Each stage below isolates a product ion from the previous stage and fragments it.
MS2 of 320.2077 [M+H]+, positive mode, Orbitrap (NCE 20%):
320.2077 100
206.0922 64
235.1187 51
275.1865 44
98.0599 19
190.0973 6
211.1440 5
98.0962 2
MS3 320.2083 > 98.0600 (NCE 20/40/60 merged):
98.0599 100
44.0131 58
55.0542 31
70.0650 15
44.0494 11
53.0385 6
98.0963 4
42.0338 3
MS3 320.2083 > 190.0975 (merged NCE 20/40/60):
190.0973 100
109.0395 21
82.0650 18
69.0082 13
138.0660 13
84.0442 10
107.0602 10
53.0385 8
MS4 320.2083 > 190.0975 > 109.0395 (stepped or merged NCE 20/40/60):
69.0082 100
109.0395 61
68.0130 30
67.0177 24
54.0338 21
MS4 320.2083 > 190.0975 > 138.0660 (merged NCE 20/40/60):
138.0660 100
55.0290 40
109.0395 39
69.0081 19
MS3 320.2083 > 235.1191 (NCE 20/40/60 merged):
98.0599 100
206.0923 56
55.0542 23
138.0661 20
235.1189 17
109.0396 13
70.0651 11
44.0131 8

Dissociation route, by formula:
C16H26N5O2+ -(C11H18N4O)-> C5H8NO+
C16H26N5O2+ -(C6H14N2O)-> C10H12N3O+ -(C5H7N)-> C5H5N2O+
C16H26N5O2+ -(C6H14N2O)-> C10H12N3O+ -(C4H4)-> C6H8N3O+
C16H26N5O2+ -(C5H11N)-> C11H15N4O2+
{"formula": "C16H25N5O2", "smiles": "Cc1cc(=O)nc(N2CCC(C(N)=O)(N3CCCCC3)CC2)[nH]1"}
